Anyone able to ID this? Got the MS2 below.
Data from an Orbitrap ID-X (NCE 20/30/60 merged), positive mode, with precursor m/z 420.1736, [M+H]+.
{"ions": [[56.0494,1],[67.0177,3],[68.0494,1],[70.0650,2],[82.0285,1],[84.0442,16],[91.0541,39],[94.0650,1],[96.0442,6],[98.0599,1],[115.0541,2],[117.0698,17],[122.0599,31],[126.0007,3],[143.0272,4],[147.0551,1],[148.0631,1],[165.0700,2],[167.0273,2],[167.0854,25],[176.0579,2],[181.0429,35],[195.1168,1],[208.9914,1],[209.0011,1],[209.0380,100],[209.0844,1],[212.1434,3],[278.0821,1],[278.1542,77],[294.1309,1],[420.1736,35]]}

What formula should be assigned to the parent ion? C24H26N3O2S+. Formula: C24H25N3O2S. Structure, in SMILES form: c1ccc(C(CCNC(=O)CC2CSc3ncc(C)c(=O)n32)c2ccccc2)cc1.
